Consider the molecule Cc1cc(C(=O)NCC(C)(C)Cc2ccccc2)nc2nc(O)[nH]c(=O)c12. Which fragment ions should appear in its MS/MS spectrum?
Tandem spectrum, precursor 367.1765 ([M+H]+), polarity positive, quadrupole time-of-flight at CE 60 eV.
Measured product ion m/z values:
78.035   4 "C5H4N+" / 90.035   3 / 91.056   78 "C7H7+" /
103.030   6 / 103.055   3 / 105.045   10 /
105.071   26 / 120.056   12 "C6H6N3+" / 121.040   5 /
130.041   21 "C7H4N3+" / 132.056   3 "C7H6N3+" / 133.041   35 /
148.051   11 "C7H6N3O+" / 158.036   13 "C8H4N3O+" / 159.020   3 "C8H3N2O2+" /
160.051   10 "C8H6N3O+" / 161.035   5 "C8H5N2O2+" / 176.046   26 "C8H6N3O2+" /
186.031   74 "C9H4N3O2+" / 204.042   100 "C9H6N3O3+"
CCS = 183.2
